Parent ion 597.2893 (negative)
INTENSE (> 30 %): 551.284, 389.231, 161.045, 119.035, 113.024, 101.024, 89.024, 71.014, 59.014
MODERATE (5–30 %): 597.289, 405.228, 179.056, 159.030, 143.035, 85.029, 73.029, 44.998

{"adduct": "[M+HCOO]-", "candidate_formulas": "C27H47Cl2F5O (-2.4 ppm), C29H44O10 (-4.3 ppm), C25H40F4N4O5 (-4.3 ppm); 153 CHNOPSFCl formulas within 5 ppm", "formula": "C29H44O10", "diagnostic_ions": "113.024 = hexuronic-acid or hexose ring fragment, 59.014 = acetate or sugar cross-ring ion", "smiles": "CC12CCC(OC3OC(CO)C(O)C(O)C3O)CC1(O)CCC1C2CCC2(C)C(C3=CC(=O)OC3)CCC12O", "instrument": "Orbitrap ID-X", "collision_energy": "merged NCE 20/30/60"}
